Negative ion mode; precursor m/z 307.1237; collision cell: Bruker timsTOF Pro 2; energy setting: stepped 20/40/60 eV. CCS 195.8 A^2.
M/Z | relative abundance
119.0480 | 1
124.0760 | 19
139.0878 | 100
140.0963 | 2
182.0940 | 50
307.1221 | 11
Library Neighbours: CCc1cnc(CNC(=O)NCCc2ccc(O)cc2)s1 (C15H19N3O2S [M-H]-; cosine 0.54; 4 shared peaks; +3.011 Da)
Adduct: [M-H]-
Candidate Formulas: C8H19F3N4O5 (+0.7 ppm), C14H20N4O2S (+0.9 ppm), C13H25ClN2O2S (-5.0 ppm), C13H24O6S (+5.2 ppm), C13H22ClF5 (-6.6 ppm); 33 CHNOPSFCl formulas within 10 ppm
Formula: C14H20N4O2S
Precursor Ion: C14H19N4O2S-
Rdbe: 7
Smiles: CC(CNC(=O)Nc1cc(C(C)(C)C)on1)c1nccs1
